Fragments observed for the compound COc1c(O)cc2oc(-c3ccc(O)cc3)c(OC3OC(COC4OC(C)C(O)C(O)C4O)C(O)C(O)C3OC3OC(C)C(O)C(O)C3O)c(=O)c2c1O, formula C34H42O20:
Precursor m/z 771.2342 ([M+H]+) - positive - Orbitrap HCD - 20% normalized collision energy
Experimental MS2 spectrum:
over 30%: m/z 317.066 [C16H13O7+]
5 to 30%: m/z 85.028 [C4H5O2+], 129.054 [C6H9O3+]
up to 5%: m/z 71.049 [C4H7O+], 147.065 [C6H11O4+], 239.092, 479.119 [C22H23O12+]
